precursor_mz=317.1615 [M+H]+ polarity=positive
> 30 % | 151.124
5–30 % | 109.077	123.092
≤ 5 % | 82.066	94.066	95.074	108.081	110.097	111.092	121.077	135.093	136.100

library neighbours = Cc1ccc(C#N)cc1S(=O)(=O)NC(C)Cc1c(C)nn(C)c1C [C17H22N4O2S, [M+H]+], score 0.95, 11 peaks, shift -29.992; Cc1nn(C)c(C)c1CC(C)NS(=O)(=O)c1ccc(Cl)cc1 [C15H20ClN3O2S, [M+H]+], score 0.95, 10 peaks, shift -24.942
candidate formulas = C16H20N4O3 (+2.2 ppm), C11H20F4N4O2 (+6.3 ppm), C14H19F3N4O (+9.9 ppm); 36 CHNOPSFCl formulas within 10 ppm
formula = C16H20N4O3
smiles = Cc1nn(C)c(C)c1CC(C)NC(=O)c1cccc(C(=O)O)n1
instrument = Bruker timsTOF Pro 2
collision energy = 40 eV
ccs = 166.2
